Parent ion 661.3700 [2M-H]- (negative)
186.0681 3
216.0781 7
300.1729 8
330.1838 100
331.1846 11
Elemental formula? C18H25N3O3. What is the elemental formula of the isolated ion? C36H49N6O6-. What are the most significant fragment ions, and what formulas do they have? 330.1838 C18H24N3O3-; 300.1729 C17H22N3O2-; 216.0781 C11H10N3O2-. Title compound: N-(2,2-diethyl-3-methoxycyclobutyl)-2-(hydroxymethyl)-1H-1,3-benzodiazole-5-carboxamide. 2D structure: O=C(NC1CC(OC)C1(CC)CC)c1ccc2[nH]c(CO)nc2c1. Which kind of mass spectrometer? Bruker timsTOF Pro 2. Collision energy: 20/40/60 eV combined. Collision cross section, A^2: 260.9.
